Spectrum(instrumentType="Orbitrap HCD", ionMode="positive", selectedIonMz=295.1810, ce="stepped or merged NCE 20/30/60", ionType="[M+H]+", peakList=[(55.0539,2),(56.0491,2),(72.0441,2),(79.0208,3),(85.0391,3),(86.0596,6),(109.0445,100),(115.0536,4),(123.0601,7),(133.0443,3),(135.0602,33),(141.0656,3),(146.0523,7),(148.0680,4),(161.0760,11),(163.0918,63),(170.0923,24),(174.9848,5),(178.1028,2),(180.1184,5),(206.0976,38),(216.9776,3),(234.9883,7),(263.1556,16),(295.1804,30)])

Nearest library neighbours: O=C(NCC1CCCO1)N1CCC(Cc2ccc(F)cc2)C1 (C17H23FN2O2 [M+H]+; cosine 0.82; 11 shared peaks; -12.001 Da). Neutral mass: 294.1744. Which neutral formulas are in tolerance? C16H23FN2O2 (-2.2 ppm), C11H26N4O3S (+3.9 ppm), C18H27ClO (-4.5 ppm); 8 CHNOPSFCl formulas within 5 ppm. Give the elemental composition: C16H23FN2O2. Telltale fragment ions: 109.0445 = fluorobenzyl. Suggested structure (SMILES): COCC(C)NC(=O)N1CCC(Cc2ccc(F)cc2)C1.
